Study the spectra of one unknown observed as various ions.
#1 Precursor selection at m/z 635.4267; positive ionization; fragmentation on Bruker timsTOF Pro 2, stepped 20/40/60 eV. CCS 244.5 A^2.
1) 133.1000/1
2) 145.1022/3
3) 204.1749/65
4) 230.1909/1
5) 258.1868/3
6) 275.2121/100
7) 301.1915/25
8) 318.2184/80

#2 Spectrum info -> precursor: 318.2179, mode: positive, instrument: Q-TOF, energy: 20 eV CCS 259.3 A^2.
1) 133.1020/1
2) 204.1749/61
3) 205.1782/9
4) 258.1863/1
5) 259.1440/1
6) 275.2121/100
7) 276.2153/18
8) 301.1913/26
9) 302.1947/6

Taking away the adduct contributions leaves 317.2097 from 635.4267 as [2M+H]+, 317.2106 from 318.2179 as [M+H]+.
formula	C18H27N3O2
fragments	from the [M+H]+ precursor, 301.1913 C18H25N2O2+; 275.2121 C17H27N2O+; 204.1749 C14H22N+
smiles	CC(NC(N)=O)C(=O)N1CCC(Cc2ccc(C(C)C)cc2)C1
